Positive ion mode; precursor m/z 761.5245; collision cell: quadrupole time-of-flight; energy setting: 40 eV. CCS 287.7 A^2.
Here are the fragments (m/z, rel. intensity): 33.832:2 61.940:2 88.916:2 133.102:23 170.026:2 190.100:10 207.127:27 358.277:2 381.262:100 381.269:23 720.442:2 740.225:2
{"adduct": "[2M+H]+", "neutral_mass": "380.2576", "formula": "C23H32N4O", "smiles": "CC(C)c1ccc(C(NC(=O)C2CCN(c3cnccn3)CC2)C(C)C)cc1"}
